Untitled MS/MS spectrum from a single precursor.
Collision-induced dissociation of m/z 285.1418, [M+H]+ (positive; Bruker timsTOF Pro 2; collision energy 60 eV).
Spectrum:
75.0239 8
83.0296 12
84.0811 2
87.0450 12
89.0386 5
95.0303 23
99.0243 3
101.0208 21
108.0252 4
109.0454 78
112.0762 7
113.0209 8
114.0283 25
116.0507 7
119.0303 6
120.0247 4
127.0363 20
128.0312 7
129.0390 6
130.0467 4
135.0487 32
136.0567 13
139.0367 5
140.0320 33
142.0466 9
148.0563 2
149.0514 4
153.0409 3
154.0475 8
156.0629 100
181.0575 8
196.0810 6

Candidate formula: C14H18F2N2O2. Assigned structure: O=C(O)CCCN1CCN(c2cc(F)ccc2F)CC1.
